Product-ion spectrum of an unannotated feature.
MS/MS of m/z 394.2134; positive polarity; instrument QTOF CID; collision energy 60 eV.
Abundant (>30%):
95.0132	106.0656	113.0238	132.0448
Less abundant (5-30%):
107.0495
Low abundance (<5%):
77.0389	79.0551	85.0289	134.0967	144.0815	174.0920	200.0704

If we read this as [M+H]+, the neutral should be 394.2134 - 1.0073 = 393.2061 Da.
Candidates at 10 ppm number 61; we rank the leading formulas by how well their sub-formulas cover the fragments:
C20H28FN3O4 -0.7 ppm, 100%
C21H32NO4P -2.0 ppm, 100%
C23H27N3O3 +2.2 ppm, 100%
Rather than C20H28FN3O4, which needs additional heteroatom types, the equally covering C23H27N3O3 is selected (+2.2 ppm, RDBE 12).
Fragments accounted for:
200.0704 C12H10NO2+, loss of C11H18N2O
134.0967 C9H12N+, loss of C14H16N2O3
132.0448 C8H6NO+, loss of C15H22N2O2
113.0238 C5H5O3+, loss of C18H23N3
106.0656 C7H8N+, loss of C16H20N2O3
95.0132 C5H3O2+, loss of C18H25N3O
77.0389 C6H5+, loss of C17H23N3O3; phenyl
Product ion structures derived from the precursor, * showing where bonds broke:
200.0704 *Cc1ccc(NC(=O)C2(C(*)=O)CC2)cc1
132.0448 *Cc1ccc(NC(*)=O)cc1
113.0238 *C(=O)C1(C(=O)O)CC1
95.0132 *C(=O)C1(C(*)=O)CC1
Structure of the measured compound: 1-[(4-{[4-(3-methylphenyl)piperazin-1-yl]methyl}phenyl)carbamoyl]cyclopropane-1-carboxylic acid, C23H27N3O3, Cc1cccc(N2CCN(Cc3ccc(NC(=O)C4(C(=O)O)CC4)cc3)CC2)c1.
